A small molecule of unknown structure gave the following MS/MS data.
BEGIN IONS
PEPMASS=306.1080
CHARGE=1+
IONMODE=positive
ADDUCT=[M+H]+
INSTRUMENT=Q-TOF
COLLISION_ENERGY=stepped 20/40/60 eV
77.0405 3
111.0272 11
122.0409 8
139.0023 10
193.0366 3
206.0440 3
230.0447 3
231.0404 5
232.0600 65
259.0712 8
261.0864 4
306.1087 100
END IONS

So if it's [M+H]+, the molecule itself is 306.1080 - 1.0073 = 305.1007 Da.
Mass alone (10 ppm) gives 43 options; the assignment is C15H16FN3OS, error +3.0 ppm, RDBE 9.
So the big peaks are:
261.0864 C14H14FN2S+, loss of formamide (or NH3 + CO) (CH3NO)
259.0712 C14H12FN2S+, loss of CH5NO
232.0600 C13H11FNS+, loss of C2H6N2O
231.0404 C12H8FN2S+, loss of C3H9NO
Best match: NCC(=O)NC1CCCc2nc(-c3ccc(F)cc3)sc21 [C15H16FN3OS]
